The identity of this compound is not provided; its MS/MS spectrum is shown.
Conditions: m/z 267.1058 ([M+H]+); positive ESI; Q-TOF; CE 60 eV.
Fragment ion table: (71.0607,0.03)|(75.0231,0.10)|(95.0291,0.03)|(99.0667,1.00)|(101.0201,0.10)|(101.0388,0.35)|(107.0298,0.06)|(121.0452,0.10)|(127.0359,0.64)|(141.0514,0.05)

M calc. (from [M+H]+): 267.1058 - 1.0073 = 266.0985 Da
Got 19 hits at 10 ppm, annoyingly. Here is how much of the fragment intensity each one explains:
C7H18N6OS2 +0.6 ppm, 79%
C9H13F3N4O2 -2.0 ppm, 75%
C12H12F2N4O +2.3 ppm, 100%
C7H15FN6O2S +9.0 ppm, 93%
Fragment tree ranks C12H12F2N4O first (+2.3 ppm, RDBE 8).
What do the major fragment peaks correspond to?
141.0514 C8H7F2+, loss of C4H6N4O
127.0359 C7H5F2+, loss of C5H8N4O
121.0452 C8H6F+, loss of C4H7FN4O
101.0388 C8H5+, loss of C4H8F2N4O
99.0667 C3H7N4+, loss of C9H6F2O
95.0291 C6H4F+, loss of C6H9FN4O
75.0231 C6H3+, loss of C6H10F2N4O
Which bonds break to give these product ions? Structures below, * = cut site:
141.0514 *CCc1ccc(F)cc1F
127.0359 *Cc1ccc(F)cc1F
99.0667 *Nc1nncn1C
Conclusion: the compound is Cn1cnnc1NC(=O)CCc1ccc(F)cc1F, formula C12H12F2N4O.
